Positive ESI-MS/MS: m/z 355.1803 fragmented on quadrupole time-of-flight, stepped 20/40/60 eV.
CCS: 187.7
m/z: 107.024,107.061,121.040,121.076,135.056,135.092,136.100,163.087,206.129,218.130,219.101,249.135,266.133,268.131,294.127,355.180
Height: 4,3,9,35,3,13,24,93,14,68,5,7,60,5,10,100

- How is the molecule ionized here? [M+H]+
- Fragment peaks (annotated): 266.133 C13H20N3OS+, 218.130 C12H16N3O+, 163.087 C9H11N2O+, 136.100 C8H12N2+, 121.076 C7H9N2+
- Formula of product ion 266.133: C13H20N3OS+
- Elemental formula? C16H26N4O3S
- Calc. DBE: 6
- Give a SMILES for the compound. CON(C)C(=O)C(CCSC)NC(=O)c1cnc2n1C(C)CCC2
